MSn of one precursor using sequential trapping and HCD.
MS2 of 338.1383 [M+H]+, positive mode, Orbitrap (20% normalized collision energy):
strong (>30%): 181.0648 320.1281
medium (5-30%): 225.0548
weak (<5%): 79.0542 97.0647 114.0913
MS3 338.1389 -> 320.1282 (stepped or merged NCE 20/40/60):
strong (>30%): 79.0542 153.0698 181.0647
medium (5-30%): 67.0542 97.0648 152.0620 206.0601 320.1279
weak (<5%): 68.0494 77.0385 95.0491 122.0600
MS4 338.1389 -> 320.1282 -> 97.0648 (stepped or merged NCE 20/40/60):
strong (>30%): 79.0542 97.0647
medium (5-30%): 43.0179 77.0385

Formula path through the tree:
C20H20NO4+ -(H2O)-> C20H18NO3+ -(C14H9NO2)-> C6H9O+
- What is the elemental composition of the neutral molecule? C20H19NO4
- Please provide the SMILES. O=C(O)c1ccccc1-c1ccccc1C(=O)NC1CC2CCC1O2
